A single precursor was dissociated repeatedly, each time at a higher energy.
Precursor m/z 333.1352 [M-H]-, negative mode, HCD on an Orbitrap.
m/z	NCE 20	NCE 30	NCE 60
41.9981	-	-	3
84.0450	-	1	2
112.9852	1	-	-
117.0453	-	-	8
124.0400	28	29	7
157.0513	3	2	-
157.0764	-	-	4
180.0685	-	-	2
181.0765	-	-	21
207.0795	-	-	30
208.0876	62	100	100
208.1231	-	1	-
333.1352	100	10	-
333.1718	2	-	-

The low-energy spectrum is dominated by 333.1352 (C19H17N4O2-), the high-energy spectrum by 208.0876 (C13H10N3-).
MS2 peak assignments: 208.0876 C13H10N3-; 207.0795 C13H9N3-; 124.0400 C6H6NO2-
Which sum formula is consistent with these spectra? C19H18N4O2
Proposed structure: O=C(CNC(=O)C1CC1)Nc1ccc(-n2cnc3ccccc32)cc1
